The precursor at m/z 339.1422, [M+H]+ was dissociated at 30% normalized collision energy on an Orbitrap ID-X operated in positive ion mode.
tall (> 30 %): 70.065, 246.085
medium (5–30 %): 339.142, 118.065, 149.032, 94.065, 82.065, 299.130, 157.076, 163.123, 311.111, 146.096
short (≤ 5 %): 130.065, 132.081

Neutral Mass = 338.1354
Fragments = 246.085 C10H11F3N3O+; 149.032 C5H4F3N2+; 118.065 C8H8N+; 94.065 C6H8N+; 70.065 C4H8N+
Diagnostic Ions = 70.065 = pyrrolinium (proline/pyrrolidine immonium)
Formula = C16H17F3N4O
Rdbe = 9
Smiles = O=C(Cn1ccc(C(F)(F)F)n1)N1CCC(Nc2ccccc2)C1
